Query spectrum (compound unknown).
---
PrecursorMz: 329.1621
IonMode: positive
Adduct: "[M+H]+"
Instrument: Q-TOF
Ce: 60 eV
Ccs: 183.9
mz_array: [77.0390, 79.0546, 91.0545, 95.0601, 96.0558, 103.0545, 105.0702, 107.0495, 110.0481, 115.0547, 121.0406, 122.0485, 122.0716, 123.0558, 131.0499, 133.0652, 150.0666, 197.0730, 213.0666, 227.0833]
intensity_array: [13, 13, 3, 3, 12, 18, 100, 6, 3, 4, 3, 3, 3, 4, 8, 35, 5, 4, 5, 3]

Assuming [M+H]+, what neutral mass results? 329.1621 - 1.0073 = 328.1548 Da.
Candidates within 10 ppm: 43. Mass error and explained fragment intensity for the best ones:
C10H20N10OS +1.8 ppm, 100%
C17H20N4O3 +3.9 ppm, 100%
C11H21N8O2P +7.1 ppm, 100%
C10H17FN10O2 +8.6 ppm, 100%
C14H22ClFN6 -9.2 ppm, 100%
Rather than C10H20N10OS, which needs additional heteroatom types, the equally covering C17H20N4O3 is selected (+3.9 ppm, RDBE 10).
Sub-formulas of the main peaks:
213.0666 C12H9N2O2+, loss of C5H12N2O
133.0652 C9H9O+, loss of C8H12N4O2
131.0499 C9H7O+, loss of C8H14N4O2
107.0495 C7H7O+, loss of C10H14N4O2
105.0702 C8H9+, loss of C9H12N4O3
103.0545 C8H7+, loss of C9H14N4O3
96.0558 C4H6N3+, loss of C13H15NO3
79.0546 C6H7+, loss of C11H14N4O3
77.0390 C6H5+, loss of C11H16N4O3; phenyl
Annotated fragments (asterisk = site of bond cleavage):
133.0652 *C1COc2ccccc2C1
131.0499 *C1COc2ccccc2C1
96.0558 *Cn1cc(N*)cn1
79.0546 *c1ccccc1*
Thus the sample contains N-{1-[(dimethylcarbamoyl)methyl]-1H-pyrazol-4-yl}-3,4-dihydro-2H-1-benzopyran-3-carboxamide (C17H20N4O3), drawn as CN(C)C(=O)Cn1cc(NC(=O)C2COc3ccccc3C2)cn1.
